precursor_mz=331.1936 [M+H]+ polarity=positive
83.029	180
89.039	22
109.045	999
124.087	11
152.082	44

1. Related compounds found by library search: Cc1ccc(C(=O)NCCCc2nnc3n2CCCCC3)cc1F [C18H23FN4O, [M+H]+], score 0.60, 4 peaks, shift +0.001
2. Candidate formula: C18H23FN4O
3. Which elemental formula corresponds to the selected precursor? C18H24FN4O+
4. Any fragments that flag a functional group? 109.045 = fluorobenzyl
5. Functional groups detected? amide, tertiary amine, benzene ring, pyrazole, aryl fluoride
6. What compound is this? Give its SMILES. N(CC(=O)Nc1c(C)nn(C)c1C)(Cc1ccc(F)cc1)C1CC1
7. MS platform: Bruker timsTOF Pro 2
8. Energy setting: 60 eV
9. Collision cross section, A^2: 178.1
